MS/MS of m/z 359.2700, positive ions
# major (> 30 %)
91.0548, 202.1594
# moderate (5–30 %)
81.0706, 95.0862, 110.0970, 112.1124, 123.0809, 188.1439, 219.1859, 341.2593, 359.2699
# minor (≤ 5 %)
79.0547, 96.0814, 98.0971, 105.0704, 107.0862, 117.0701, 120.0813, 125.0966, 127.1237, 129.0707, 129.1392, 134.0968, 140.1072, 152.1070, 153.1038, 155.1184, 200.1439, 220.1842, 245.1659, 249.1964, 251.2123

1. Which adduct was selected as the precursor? [M+H]+
2. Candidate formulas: C22H34N2O2 (+1.9 ppm), C17H34F4N2O (+5.6 ppm), C20H33F3N2 (+8.8 ppm); 15 CHNOPSFCl formulas within 10 ppm
3. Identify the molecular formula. C22H34N2O2
4. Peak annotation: 341.2593 C22H33N2O+; 202.1594 C14H20N+; 112.1124 C7H14N+; 110.0970 C7H12N+; 91.0548 C7H7+
5. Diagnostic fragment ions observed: 91.0548 = benzyl/tropylium
6. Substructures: amide, alcohol, tertiary amine, benzene ring
7. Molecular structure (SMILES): C1CCCC(CC(=O)NCC2CCCCN(Cc3ccccc3)C2)C1O
8. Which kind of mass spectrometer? Bruker timsTOF Pro 2
9. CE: 40 eV
10. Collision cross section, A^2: 189.1
